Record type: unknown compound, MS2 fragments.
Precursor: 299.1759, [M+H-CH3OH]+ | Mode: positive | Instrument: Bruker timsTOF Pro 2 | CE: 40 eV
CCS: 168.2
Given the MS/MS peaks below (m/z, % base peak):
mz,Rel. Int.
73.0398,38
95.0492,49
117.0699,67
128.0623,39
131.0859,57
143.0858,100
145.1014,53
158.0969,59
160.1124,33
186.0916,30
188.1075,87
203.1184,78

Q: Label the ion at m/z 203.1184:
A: C12H15N2O+
Q: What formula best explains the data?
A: C19H26N2O3
Q: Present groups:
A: amide; methoxy; benzene ring; piperidine
Q: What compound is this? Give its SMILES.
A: COC(C)(C(=O)N1CCC(C(N)=O)(c2ccccc2)CC1)C1CC1
